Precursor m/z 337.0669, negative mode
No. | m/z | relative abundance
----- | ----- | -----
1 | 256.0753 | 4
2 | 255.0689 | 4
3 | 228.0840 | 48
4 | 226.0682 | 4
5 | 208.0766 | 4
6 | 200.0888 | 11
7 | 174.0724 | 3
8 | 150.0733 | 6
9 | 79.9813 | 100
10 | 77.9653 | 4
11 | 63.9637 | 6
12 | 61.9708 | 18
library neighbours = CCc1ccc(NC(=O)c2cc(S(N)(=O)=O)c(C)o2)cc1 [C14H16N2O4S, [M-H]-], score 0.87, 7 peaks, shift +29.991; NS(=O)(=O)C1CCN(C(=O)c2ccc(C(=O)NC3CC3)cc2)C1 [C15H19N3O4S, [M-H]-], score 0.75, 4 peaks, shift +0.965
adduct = [M-H]-
formula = C15H15FN2O4S
fragments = 228.0840 C14H11FNO-; 200.0888 C13H11FN-; 150.0733 C9H9FN-; 79.9813 H2NO2S-; 61.9708 NOS-
smiles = Cc1oc(S(N)(=O)=O)cc1C(=O)Nc1ccc(C2CC2)c(F)c1
instrument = Bruker timsTOF Pro 2
collision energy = 40 eV
ccs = 183.9
